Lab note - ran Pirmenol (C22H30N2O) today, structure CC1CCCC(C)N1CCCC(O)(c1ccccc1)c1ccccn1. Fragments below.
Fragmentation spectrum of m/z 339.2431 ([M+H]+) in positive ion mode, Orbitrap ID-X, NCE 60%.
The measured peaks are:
major	226.1231 [C15H16NO+]	126.1277 [C8H16N+]	105.0334 [C7H5O+]
moderate	208.1125 [C15H14N+]	193.0889 [C14H11N+]	167.0731 [C12H9N+]	120.0808 [C8H10N+]	180.0811 [C13H10N+]
